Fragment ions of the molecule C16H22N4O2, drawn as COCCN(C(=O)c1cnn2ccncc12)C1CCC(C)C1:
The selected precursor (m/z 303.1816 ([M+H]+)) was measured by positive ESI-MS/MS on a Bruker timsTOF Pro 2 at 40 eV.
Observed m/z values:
intense, over 30%: [148.0514, 146.0355]
moderate, 5 to 30%: [120.0565, 118.0408]
faint, up to 5%: [189.0780, 119.0485, 93.0461, 107.0252, 221.1041, 92.0503, 121.0408, 174.0547]
